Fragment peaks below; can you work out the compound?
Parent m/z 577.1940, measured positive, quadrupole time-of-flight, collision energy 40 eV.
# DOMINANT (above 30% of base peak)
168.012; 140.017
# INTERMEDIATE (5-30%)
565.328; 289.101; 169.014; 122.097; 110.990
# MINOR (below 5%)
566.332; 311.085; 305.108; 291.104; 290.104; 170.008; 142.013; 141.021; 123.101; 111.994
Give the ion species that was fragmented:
[2M+H]+
Anyone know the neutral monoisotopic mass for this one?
288.0932
Deduce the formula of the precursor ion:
C30H33N4O4S2+
Which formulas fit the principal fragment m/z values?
168.012 C7H6NO2S+, 140.017 C6H6NOS+, 110.990 C5H3OS+
Which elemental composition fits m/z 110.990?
C5H3OS+
Which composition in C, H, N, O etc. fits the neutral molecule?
C15H16N2O2S
Index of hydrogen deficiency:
9
What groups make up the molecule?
amide; benzene ring; thiophene
Best-matching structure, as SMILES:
Cc1cccc(C)c1NC(=O)CNC(=O)c1cccs1
